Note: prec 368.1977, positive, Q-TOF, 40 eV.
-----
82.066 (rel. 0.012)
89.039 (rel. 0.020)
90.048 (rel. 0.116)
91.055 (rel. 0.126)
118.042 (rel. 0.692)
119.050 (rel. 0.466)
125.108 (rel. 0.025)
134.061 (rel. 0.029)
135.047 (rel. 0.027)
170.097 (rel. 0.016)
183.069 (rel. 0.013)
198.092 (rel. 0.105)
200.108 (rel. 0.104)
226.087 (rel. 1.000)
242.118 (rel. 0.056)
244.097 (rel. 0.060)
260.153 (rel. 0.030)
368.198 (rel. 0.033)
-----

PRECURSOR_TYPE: [M+H]+. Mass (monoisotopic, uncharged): 367.1896. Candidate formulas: C21H25N3O3 (+2.3 ppm), C11H23F6N7 (-4.1 ppm), C11H26ClF4N7 (+8.1 ppm); 46 CHNOPSFCl formulas within 10 ppm. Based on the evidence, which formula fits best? C21H25N3O3. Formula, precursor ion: C21H26N3O3+. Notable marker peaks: 91.055 = benzyl/tropylium. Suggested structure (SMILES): c1(C(=O)N2CCC(CC(N)=O)CC2)cccc(COc2ccc(C)nc2)c1.
